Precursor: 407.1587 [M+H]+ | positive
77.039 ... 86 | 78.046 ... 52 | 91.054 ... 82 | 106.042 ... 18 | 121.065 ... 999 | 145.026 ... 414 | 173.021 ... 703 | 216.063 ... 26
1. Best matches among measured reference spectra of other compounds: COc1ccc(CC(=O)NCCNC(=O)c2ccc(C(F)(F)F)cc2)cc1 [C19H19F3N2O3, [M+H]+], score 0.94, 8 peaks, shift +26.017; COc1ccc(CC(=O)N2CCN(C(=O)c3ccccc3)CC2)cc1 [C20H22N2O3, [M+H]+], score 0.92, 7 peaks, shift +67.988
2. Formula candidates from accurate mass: C15H32ClO8P (-2.2 ppm), C21H21F3N2O3 (+2.5 ppm), C13H29ClFN4O5P (-8.3 ppm); 158 CHNOPSFCl formulas within 10 ppm
3. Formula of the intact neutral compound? C21H21F3N2O3
4. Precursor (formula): C21H22F3N2O3+
5. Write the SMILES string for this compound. COc1ccc(CC(=O)N2CCN(C(=O)c3ccc(C(F)(F)F)cc3)CC2)cc1
6. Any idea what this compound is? 2-(4-methoxyphenyl)-1-{4-[4-(trifluoromethyl)benzoyl]piperazin-1-yl}ethan-1-one
7. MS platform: Bruker timsTOF Pro 2
8. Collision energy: 60 eV
9. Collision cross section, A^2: 202.6
